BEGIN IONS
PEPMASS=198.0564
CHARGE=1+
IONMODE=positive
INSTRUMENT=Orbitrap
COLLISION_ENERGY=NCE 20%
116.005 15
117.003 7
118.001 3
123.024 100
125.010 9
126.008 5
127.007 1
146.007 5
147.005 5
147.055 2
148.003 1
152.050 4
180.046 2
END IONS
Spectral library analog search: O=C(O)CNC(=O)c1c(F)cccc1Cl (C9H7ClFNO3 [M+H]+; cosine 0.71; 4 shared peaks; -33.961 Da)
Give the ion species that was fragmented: [M+H]+
Formula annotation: C9H8FNO3
Assigned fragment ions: 152.050 C8H7FNO+, 123.024 C7H4FO+
Best-matching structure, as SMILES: c1(F)ccccc1C(=O)NCC(=O)O
Library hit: 2-[(2-fluorophenyl)carbonylamino]acetic acid
